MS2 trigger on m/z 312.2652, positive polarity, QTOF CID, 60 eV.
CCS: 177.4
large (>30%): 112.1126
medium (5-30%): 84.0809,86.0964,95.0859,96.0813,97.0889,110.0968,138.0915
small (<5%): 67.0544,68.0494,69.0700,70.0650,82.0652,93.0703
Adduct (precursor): [M+H]+. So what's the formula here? C17H33N3O2. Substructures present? alcohol; tertiary amine; urea; piperidine; pyrrolidine. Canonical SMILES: CC(C)(O)C1CCCN1C(=O)NCC(C)(C)N1CCCCC1.
